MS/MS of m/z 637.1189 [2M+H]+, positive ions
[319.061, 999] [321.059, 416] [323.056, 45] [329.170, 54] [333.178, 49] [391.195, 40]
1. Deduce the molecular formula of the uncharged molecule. C11H15ClN4O3S
2. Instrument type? Bruker timsTOF Pro 2
3. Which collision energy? 20 eV
4. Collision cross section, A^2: 238.8
